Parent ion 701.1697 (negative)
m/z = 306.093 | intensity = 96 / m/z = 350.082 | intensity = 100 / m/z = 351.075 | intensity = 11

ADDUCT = [2M-H]-
FORMULA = C15H17N3O5S
INSTRUMENT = Bruker timsTOF Pro 2
COLLISION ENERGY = 40 eV
CCS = 243.8
